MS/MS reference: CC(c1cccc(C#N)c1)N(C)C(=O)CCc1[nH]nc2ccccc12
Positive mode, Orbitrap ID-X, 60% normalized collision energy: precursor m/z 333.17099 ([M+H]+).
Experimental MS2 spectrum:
Big peaks: 131.06015 | Mid-size peaks: 103.05391 130.06494 145.07585 173.07106 | Small peaks: 92.04915 104.04919 119.06010
